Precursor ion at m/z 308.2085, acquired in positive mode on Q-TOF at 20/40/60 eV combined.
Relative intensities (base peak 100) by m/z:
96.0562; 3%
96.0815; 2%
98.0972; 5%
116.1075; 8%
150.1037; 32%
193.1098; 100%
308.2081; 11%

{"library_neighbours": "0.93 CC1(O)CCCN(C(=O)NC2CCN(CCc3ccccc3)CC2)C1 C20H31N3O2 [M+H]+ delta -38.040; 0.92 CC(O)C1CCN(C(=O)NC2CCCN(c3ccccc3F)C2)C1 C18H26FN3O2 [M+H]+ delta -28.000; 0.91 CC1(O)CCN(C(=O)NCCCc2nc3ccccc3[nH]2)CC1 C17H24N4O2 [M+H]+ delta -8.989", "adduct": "[M+H]+", "formula": "C15H25N5O2", "fragments": "193.1098 C9H13N4O+, 150.1037 C8H12N3+, 116.1075 C6H14NO+", "smiles": "c1(CNC(=O)N2CCCC(C)(O)C2)nnc2n1CCCCC2"}
